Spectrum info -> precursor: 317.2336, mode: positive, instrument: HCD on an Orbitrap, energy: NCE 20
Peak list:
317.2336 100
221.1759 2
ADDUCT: [M+H]+
NEUTRAL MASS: 316.2263
FORMULA: C18H28N4O
PRECURSOR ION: C18H29N4O+
SMILES: Cc1cc(N2CCN(C(=O)C3CC3(C)C)CC2)nc(C(C)C)n1
